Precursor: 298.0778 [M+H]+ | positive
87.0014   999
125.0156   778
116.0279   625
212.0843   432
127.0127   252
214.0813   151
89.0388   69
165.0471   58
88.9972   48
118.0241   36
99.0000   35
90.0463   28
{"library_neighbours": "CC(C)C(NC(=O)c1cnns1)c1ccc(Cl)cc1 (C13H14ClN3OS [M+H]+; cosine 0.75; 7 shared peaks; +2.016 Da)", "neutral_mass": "297.0703", "formula": "C13H16ClN3OS", "diagnostic_ions": "125.0156 = chlorobenzyl", "smiles": "CC(CO)(Cc1ccc(Cl)cc1)NCc1nncs1", "instrument": "Bruker timsTOF Pro 2", "collision_energy": "20/40/60 eV combined", "ccs": "167.0"}
